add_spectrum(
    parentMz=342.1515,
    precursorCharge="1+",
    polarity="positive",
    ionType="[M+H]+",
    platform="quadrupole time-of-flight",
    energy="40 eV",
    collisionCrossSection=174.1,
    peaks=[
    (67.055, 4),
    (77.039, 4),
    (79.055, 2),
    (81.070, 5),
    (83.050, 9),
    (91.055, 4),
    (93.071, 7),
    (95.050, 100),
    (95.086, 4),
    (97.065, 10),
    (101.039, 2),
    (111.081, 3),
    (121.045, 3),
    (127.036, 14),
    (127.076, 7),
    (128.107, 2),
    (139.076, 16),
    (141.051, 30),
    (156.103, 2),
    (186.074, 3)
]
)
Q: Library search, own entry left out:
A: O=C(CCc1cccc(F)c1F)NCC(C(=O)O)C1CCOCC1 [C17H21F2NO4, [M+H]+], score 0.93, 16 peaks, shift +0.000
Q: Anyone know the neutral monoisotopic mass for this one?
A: 341.1439
Q: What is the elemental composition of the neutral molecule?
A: C17H21F2NO4
Q: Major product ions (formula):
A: 141.051 C8H7F2+, 139.076 C8H11O2+, 127.076 C7H11O2+, 127.036 C7H5F2+, 97.065 C6H9O+, 95.050 C6H7O+, 83.050 C5H7O+, 81.070 C6H9+
Q: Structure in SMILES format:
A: O=C(CCc1ccc(F)cc1F)NCC(C(=O)O)C1CCOCC1
